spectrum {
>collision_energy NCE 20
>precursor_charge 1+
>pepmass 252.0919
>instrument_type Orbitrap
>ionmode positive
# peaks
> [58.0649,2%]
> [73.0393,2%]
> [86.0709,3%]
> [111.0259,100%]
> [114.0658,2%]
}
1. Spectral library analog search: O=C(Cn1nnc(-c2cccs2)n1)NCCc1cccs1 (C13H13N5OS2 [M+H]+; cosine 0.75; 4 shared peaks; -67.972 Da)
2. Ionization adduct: [M+H]+
3. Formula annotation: C10H13N5OS
4. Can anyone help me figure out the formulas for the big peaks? 111.0259 C6H7S+
5. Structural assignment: CC(c1cccs1)N(C)C(=O)Cn1cnnn1
